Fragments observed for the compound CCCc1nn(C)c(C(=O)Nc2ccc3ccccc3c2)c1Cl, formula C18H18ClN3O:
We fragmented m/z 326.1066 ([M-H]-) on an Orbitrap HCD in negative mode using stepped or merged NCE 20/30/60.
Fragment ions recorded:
52.0190, 0.110
72.9723, 0.065
87.9956, 0.585
157.0529, 1.000
326.1052, 0.570 [C18H17ClN3O-]
